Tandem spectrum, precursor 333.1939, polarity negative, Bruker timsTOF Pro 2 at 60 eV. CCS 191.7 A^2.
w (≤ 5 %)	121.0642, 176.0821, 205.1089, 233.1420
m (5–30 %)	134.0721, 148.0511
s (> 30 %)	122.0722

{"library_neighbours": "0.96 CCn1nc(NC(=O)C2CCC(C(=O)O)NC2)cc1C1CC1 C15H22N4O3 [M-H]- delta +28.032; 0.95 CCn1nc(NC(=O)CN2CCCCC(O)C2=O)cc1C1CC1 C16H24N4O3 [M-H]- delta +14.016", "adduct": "[M-H]-", "formula": "C17H26N4O3", "fragments": "148.0511 C7H6N3O-, 134.0721 C7H8N3-, 122.0722 C6H8N3-", "smiles": "C1(c2cc(NC(=O)CN3CCCCC(OC)C3=O)nn2CC)CC1"}
